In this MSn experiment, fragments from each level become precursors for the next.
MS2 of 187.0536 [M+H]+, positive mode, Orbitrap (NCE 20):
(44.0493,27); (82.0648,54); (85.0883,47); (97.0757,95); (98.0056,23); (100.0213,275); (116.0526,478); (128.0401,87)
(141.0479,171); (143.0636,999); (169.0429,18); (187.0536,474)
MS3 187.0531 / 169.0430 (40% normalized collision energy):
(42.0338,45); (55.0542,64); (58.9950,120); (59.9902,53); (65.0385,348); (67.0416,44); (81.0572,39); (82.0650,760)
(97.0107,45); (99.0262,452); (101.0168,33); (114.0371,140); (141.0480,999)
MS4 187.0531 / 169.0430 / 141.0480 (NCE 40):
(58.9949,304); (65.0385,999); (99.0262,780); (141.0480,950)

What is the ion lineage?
C7H11N2O2S+, minus H2O gives C7H9N2OS+, minus CO gives C6H9N2S+
1. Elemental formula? C7H10N2O2S
2. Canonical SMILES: CN(C)C(C(=O)O)c1cscn1
